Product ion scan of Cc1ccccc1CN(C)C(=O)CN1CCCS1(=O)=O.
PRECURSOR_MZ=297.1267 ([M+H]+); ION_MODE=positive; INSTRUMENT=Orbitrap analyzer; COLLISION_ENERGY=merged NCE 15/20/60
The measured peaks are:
m/e | abundance
:-: | :-:
79.054 | 0.092
95.049 | 0.048
103.055 | 0.056
105.070 | 1.000
297.127 | 0.039
